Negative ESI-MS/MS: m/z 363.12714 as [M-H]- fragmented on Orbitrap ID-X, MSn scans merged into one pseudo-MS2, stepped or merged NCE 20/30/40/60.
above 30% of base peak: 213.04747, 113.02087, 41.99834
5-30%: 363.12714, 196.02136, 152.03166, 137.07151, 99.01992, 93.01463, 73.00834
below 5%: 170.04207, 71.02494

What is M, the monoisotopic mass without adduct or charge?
364.1347
Give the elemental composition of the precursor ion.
C17H17F2N4O3-
Major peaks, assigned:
113.02087 C6H3F2-, 93.01463 C6H2F-, 41.99834 CNO-
Fragment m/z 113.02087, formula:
C6H3F2-
Precursor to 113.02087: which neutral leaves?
C11H14N4O3
Any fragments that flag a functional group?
41.99834 = cyanate
Anyone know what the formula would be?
C17H18F2N4O3
What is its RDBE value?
10
Functional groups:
amide; benzene ring; piperidine; aryl fluoride
Write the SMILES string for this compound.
Cc1noc(C2CCCN(C(=O)CNC(=O)c3ccc(F)c(F)c3)C2)n1
